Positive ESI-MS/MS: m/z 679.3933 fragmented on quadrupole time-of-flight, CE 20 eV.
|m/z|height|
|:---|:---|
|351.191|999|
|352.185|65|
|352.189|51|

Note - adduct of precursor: [2M+Na]+. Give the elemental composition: C17H24N6O.
